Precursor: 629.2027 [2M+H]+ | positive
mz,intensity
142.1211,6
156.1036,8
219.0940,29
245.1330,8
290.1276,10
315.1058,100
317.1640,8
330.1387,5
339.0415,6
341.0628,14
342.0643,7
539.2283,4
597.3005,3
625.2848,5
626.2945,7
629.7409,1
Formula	C13H13F3N4O2
Precursor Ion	C26H27F6N8O4+
Fragments	315.1058 C13H14F3N4O2+
Smiles	Cc1ccoc1C(=O)N1CCn2c(nnc2C(F)(F)F)C1C
Instrument	Bruker timsTOF Pro 2
Collision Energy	40 eV
Ccs	236.5
